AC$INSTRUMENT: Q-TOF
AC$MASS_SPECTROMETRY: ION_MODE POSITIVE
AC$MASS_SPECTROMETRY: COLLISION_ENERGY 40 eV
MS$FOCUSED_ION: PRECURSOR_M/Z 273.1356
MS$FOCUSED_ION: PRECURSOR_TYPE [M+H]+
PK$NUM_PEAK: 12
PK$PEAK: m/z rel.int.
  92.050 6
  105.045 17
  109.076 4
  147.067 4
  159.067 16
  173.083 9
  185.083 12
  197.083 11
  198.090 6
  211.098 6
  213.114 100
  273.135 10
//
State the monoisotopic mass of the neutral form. 272.1273
Assign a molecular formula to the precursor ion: C14H17N4O2+
Main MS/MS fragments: 213.114 C12H13N4+; 197.083 C11H9N4+; 185.083 C10H9N4+; 159.067 C8H7N4+; 105.045 C6H5N2+
Can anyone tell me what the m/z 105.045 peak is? C6H5N2+
Which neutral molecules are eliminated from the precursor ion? C4H8O2 (C4H8O2) to 185.083
Based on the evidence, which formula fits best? C14H16N4O2
From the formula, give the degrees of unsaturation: 9
Groups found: ester, methoxy, pyridine
Top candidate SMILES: COC(=O)C1CCc2nnc(-c3cccnc3)n2CC1
Name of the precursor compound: methyl 3-(pyridin-3-yl)-5H,6H,7H,8H,9H-[1,2,4]triazolo[4,3-a]azepine-7-carboxylate
